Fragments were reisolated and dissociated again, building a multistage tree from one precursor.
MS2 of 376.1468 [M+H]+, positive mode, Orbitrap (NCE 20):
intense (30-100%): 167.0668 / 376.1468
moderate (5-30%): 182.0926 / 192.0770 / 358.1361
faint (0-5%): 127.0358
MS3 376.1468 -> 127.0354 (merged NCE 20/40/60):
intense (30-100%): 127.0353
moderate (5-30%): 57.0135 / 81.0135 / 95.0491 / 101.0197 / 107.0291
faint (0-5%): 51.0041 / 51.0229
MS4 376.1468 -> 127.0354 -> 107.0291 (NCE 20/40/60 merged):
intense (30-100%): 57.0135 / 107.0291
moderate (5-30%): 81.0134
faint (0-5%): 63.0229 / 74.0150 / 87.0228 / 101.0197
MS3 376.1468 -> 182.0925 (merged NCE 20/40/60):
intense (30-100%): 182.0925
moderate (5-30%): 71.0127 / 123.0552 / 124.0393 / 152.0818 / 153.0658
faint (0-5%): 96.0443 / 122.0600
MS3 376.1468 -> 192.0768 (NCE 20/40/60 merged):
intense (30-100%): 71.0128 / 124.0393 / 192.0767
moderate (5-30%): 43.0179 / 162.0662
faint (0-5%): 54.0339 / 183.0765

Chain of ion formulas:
C19H20F2N3O3+ -(C12H15N3O3)-> C7H5F2+ -(FH)-> C7H4F+
C19H20F2N3O3+ -(C11H8F2O)-> C8H12N3O2+
C19H20F2N3O3+ -(C10H10F2O)-> C9H10N3O2+
{"formula": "C19H19F2N3O3", "smiles": "O=C(NCc1nc2c(c(=O)[nH]1)COCC2)C1(c2c(F)cccc2F)CCC1"}
